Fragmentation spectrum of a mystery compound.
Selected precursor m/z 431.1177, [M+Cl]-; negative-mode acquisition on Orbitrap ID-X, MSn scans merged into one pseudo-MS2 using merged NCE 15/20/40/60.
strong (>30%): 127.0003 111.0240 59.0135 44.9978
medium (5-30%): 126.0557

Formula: C22H21FN2O4
Smiles: COC(=O)C1CC(Oc2ccccc2F)CN1C(=O)Cc1c[nH]c2ccccc12
